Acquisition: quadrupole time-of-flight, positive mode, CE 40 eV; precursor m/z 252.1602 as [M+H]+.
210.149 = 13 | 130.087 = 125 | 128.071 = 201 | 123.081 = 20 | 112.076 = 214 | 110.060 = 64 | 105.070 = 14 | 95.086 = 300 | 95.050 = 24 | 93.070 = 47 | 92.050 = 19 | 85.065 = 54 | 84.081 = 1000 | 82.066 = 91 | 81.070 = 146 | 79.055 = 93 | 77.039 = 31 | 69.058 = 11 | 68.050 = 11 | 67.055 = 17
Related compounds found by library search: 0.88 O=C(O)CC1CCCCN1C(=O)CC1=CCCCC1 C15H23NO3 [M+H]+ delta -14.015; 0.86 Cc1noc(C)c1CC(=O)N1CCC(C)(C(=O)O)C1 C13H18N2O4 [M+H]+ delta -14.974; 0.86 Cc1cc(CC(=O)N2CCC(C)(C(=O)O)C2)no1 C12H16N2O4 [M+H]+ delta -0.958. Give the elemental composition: C14H21NO3. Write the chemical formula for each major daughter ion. 128.071 C6H10NO2+; 112.076 C6H10NO+; 95.086 C7H11+; 84.081 C5H10N+; 81.070 C6H9+. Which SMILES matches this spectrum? C1(CC(=O)N2CCC(C)(C(=O)O)C2)=CCCCC1. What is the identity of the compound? 1-[2-(cyclohex-1-en-1-yl)acetyl]-3-methylpyrrolidine-3-carboxylic acid.
